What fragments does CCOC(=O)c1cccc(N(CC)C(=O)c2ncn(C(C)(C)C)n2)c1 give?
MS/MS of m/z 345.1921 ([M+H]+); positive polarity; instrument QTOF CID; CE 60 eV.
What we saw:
mass <- c(96.0201, 187.0620, 120.0450, 117.0454, 121.0291, 132.0562, 159.0672, 92.0502, 171.0192, 150.0555, 120.0818, 160.0511, 77.0394, 118.0654, 146.0248, 146.0719, 104.0504, 145.0404, 90.0343, 158.0602)
rel <- c(1000, 506, 472, 374, 369, 343, 240, 239, 199, 193, 193, 185, 176, 174, 165, 162, 137, 136, 134, 125)
label <- c("C3H2N3O+", NA, NA, NA, "C7H5O2+", "C7H6N3+", "C8H7N4+", NA, NA, NA, "C8H10N+", "C8H6N3O+", "C6H5+", "C8H8N+", NA, NA, NA, NA, NA, "C10H8NO+")
Collision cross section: 183.8
